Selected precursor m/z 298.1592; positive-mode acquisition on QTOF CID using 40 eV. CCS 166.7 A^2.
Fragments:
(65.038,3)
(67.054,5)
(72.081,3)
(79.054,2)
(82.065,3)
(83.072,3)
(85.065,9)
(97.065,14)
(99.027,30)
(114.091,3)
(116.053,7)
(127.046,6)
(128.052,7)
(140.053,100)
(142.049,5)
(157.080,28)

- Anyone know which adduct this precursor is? [M+H]+
- Elemental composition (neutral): C14H23N3O2S
- Proposed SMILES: Cc1nc(C)c(CCNC(=O)C2(CN)CCOCC2)s1
